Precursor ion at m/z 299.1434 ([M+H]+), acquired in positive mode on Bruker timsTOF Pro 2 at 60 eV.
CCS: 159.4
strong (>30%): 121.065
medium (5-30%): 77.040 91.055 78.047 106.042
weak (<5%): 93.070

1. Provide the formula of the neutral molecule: C14H22N2O3S
2. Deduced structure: N(Cc1ccc(OC)cc1)S(=O)(=O)N1CCCC(C)C1
3. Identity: N-[(4-methoxyphenyl)methyl]-3-methylpiperidine-1-sulfonamide
